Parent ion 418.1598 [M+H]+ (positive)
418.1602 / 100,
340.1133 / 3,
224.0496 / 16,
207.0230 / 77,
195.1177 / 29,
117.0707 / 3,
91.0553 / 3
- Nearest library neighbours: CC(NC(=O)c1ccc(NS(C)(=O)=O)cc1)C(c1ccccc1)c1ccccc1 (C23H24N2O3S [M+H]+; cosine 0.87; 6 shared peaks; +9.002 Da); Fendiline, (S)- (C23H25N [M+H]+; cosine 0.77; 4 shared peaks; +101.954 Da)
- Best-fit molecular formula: C24H23N3O2S
- Main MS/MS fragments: 195.1177 C15H15+
- Structural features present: amide; benzene ring; thiophene; pyrimidine
- Compound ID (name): N-(2,2-diphenylpropyl)-3,5-dimethyl-4-oxo-3H,4H-thieno[2,3-d]pyrimidine-6-carboxamide
- What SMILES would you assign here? c1nc2sc(C(=O)NCC(C)(c3ccccc3)c3ccccc3)c(C)c2c(=O)n1C
- Instrument: Bruker timsTOF Pro 2
- Which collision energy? 20 eV
- CCS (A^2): 201.2
